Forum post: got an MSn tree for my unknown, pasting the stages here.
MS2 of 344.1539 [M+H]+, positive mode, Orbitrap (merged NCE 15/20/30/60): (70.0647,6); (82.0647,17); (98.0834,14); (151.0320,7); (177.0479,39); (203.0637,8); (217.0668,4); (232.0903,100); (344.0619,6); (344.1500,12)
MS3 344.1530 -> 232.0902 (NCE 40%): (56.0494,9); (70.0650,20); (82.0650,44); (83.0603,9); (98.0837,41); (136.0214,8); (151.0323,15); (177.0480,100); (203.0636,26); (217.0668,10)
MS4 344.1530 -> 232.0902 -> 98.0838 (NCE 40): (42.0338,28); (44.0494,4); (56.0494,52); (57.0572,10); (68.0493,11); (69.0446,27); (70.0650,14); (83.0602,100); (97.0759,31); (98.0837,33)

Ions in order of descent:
C17H22N5OS+ -(C5H8N2O)-> C12H14N3S+ -(C7H4NS)-> C5H10N2+
1. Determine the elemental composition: C17H21N5OS
2. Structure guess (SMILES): CC(C)c1noc(CN2CCN(c3nsc4ccccc34)CC2)n1
